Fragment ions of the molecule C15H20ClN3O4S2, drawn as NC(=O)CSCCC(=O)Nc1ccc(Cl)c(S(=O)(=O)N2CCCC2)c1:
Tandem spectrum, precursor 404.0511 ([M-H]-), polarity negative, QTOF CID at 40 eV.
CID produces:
90.0027|0.49
179.0149|0.99
259.0308|0.06
313.0435|1.00
